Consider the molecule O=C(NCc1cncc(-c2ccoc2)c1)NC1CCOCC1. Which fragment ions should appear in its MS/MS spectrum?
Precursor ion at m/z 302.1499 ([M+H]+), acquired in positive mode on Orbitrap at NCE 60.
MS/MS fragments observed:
  m/z (Th)     I(rel)        Ion
  201.0661        999 C11H9N2O2+
  159.0680        152   C10H9NO+
  158.0602         86   C10H8NO+
   67.0541         49      C5H7+
  130.0652         47     C9H8N+
   56.0131         44    C2H2NO+
  175.0869         34 C10H11N2O+
  146.0601         30    C9H8NO+
  173.0713         30  C10H9N2O+
   57.0698         29      C4H9+
   85.0647         23     C5H9O+
